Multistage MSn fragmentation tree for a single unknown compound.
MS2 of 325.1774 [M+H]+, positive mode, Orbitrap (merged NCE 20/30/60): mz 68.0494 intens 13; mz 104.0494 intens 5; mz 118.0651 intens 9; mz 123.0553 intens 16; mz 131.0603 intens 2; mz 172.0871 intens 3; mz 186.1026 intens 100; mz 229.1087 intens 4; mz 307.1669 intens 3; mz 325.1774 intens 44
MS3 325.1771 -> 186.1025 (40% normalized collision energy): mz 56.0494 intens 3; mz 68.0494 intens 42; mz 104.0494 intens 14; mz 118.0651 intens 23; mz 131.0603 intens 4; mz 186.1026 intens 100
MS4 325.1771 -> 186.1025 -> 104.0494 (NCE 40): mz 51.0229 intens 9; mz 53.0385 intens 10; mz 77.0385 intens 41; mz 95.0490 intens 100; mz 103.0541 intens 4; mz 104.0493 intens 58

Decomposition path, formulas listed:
C17H21N6O+ -(C6H9N3O)-> C11H12N3+
What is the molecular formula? C17H20N6O
Give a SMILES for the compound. Cc1cc(C(=O)NCCc2nnc(-c3ccccc3)n2C)n(C)n1
